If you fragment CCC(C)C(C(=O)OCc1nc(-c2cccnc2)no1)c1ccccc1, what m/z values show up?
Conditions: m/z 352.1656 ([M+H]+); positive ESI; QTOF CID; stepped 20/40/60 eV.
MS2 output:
 ProductMz  intensity Annotation
    91.055        155      C7H7+
   105.046        733
   121.040         85
   161.059        253   C10H9O2+
   176.046        456  C8H6N3O2+
   178.062         78  C8H8N3O2+
   352.166        999 C20H22N3O3+
CCS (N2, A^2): 184.2
